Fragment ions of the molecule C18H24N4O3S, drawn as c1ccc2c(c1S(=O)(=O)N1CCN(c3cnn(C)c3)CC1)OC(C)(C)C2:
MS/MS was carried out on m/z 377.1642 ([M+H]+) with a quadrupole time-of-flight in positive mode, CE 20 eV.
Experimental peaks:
124.088	100
165.114	74
166.122	999
377.166	981
Ion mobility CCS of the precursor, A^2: 188.9
